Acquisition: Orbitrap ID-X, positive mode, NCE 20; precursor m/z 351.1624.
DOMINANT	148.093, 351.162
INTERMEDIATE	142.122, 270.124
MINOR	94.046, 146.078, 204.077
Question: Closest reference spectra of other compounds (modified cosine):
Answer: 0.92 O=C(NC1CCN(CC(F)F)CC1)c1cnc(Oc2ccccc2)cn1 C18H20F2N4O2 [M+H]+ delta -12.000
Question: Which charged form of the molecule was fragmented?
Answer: [M+H]+
Question: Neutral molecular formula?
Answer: C17H20F2N4O2
Question: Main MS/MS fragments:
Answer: 270.124 C15H16N3O2+, 148.093 C7H12F2N+
Question: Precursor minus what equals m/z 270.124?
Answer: C2H5F2N
Question: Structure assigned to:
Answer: N-[1-(2,2-difluoroethyl)piperidin-4-yl]-2-(2-methylpyridin-4-yl)-1,3-oxazole-4-carboxamide
Question: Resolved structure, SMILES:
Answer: FC(F)CN1CCC(NC(=O)c2coc(-c3ccnc(C)c3)n2)CC1
